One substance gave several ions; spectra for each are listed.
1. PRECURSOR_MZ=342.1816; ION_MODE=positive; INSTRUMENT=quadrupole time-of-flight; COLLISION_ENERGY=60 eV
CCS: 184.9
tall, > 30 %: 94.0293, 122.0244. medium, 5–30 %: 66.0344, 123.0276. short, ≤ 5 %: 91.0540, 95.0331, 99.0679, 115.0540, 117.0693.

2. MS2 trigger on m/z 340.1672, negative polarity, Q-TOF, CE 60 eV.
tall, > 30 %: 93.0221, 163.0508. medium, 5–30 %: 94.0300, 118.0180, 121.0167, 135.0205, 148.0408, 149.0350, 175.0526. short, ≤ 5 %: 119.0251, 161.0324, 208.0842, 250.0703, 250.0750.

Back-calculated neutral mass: 341.1743 from 342.1816 as [M+H]+; 341.1745 from 340.1672 as [M-H]-.
FORMULA: C19H23N3O3
FRAGMENTS: from the [M-H]- precursor, 163.0508 C8H7N2O2-, 149.0350 C7H5N2O2-, 121.0167 C6H3NO2-, 94.0300 C5H4NO-, 93.0221 C5H3NO-
SMILES: CN(CC1OCCN(C)C1c1ccccc1)C(=O)c1ccc(O)nc1
